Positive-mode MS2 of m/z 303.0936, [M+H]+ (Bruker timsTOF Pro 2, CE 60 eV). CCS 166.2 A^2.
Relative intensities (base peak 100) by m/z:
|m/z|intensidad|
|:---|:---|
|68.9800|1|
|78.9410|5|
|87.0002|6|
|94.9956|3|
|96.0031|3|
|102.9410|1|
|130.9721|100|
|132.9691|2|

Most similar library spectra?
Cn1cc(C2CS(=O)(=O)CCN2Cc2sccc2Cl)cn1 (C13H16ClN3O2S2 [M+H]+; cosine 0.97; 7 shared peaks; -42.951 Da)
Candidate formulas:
C13H19ClN2O2S (+2.5 ppm), C13H13F3N2O3 (-5.0 ppm), C9H17F2N2O5P (+6.6 ppm); 55 CHNOPSFCl formulas within 10 ppm
Predicted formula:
C13H19ClN2O2S
What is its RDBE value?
5
Assigned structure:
CCC(NCc1sccc1Cl)C(=O)N1CCOCC1
